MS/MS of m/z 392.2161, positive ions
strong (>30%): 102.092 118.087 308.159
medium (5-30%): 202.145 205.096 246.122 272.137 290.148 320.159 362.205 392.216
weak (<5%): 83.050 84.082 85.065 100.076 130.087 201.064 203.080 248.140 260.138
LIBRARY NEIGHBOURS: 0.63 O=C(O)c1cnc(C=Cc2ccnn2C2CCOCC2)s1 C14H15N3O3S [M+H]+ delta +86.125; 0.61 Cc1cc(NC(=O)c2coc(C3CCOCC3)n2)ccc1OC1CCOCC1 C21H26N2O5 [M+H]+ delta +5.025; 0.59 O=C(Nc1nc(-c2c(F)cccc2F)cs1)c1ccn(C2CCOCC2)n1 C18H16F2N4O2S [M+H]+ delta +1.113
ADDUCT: [M+H]+
CANDIDATE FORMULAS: C18H28F3N3O3 (+1.4 ppm), C15H33Cl2F2N5 (+1.8 ppm), C20H35ClFNOS (-6.1 ppm), C16H27F6N3O (+7.6 ppm), C15H32ClF2N3O4 (+9.9 ppm); 62 CHNOPSFCl formulas within 10 ppm
FORMULA: C18H28F3N3O3
RDBE: 5
SMILES: CN(CC(O)COC1CCOCC1)CC1CCc2nc(C(F)(F)F)cn2C1
INSTRUMENT: Bruker timsTOF Pro 2
COLLISION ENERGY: 40 eV
CCS: 183.4
